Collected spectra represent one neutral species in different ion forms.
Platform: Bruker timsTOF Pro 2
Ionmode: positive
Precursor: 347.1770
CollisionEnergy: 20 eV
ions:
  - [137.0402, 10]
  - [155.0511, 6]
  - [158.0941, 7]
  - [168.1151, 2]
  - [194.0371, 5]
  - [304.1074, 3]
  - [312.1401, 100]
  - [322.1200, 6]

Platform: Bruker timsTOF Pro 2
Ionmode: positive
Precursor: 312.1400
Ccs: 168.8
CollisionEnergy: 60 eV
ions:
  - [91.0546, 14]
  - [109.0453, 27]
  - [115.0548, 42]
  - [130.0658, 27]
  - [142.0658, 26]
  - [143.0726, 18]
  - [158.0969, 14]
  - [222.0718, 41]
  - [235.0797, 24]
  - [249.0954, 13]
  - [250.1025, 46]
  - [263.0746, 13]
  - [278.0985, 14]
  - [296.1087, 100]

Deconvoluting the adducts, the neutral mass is 329.1432 from 347.1770 as [M+NH4]+, 329.1433 from 312.1400 as [M+H-H2O]+.
Question: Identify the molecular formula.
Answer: C19H20FNO3
Question: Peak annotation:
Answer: from the [M+NH4]+ precursor, 312.1401 C19H19FNO2+; 155.0511 C8H8FO2+; 137.0402 C8H6FO+
Question: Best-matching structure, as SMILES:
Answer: CC(C)(C#N)c1ccccc1COc1c(CO)cc(F)cc1CO
